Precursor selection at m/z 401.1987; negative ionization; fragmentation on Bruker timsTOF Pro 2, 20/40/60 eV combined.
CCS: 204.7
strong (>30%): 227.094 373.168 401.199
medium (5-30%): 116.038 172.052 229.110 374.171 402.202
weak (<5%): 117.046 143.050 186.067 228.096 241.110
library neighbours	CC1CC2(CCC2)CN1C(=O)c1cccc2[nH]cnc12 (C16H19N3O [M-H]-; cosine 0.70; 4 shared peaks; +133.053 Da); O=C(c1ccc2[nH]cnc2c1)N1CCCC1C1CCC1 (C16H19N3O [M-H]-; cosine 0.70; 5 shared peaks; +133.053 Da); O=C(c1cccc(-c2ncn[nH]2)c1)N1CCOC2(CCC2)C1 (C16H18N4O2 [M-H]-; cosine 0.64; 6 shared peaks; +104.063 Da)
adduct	[M-H]-
formula	C24H26N4O2
smiles	Cc1ccccc1C1(C(=O)N2CCN(C(=O)c3ccc4[nH]cnc4c3)CC2)CCC1
